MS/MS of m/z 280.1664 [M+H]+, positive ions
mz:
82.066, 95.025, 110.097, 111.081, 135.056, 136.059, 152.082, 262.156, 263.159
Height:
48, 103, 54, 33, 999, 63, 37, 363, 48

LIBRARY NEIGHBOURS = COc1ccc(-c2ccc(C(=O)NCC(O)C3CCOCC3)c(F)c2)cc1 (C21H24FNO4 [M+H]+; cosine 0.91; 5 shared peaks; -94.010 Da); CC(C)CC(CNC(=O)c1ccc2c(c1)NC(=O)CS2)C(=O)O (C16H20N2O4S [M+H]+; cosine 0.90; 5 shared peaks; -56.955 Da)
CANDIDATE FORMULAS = C12H26NO4P (-2.9 ppm), C14H21N3O3 (+3.0 ppm), C12H23F2N3S (+3.8 ppm); 12 CHNOPSFCl formulas within 10 ppm
FORMULA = C14H21N3O3
PRECURSOR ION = C14H22N3O3+
SMILES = n1(C2CC2)cc(C(=O)NCCC2(O)CCCOC2)cn1
INSTRUMENT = Bruker timsTOF Pro 2
COLLISION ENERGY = stepped 20/40/60 eV
CCS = 168.9
